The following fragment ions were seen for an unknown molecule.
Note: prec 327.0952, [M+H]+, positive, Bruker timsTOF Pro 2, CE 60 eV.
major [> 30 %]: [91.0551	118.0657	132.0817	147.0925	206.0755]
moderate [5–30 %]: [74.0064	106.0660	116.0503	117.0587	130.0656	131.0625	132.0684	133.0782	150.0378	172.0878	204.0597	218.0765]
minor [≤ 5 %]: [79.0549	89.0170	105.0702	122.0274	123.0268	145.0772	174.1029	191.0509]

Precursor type [M+H]+; M(neutral) = 327.0952 - 1.0073 = 326.0879 Da.
Elemental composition C13H18N4O2S2 (+2.5 ppm, RDBE 7), picked from 82 formulas within 10 ppm.
Fragments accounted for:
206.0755 C10H12N3S+, loss of C3H7NO2S
204.0597 C10H10N3S+, loss of C3H9NO2S
174.1029 C10H12N3+, loss of C3H7NO2S2
172.0878 C10H10N3+, loss of C3H9NO2S2
122.0274 C3H8NO2S+, loss of C10H11N3S
91.0551 C7H7+, loss of C6H12N4O2S2
79.0549 C6H7+, loss of C7H12N4O2S2
74.0064 C2H4NS+, loss of C11H15N3O2S
Which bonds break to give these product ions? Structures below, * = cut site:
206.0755 *Sc1nnc(-c2ccc(C)cc2)n1C
204.0597 *Sc1nnc(-c2ccc(C)cc2)n1C
174.1029 *c1nnc(-c2ccc(C)cc2)n1C
172.0878 *c1nnc(-c2ccc(C)cc2)n1C
Confirmed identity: N-(2-{[4-methyl-5-(4-methylphenyl)-4H-1,2,4-triazol-3-yl]sulfanyl}ethyl)methanesulfonamide, C13H18N4O2S2, n1nc(SCCNS(C)(=O)=O)n(C)c1-c1ccc(C)cc1
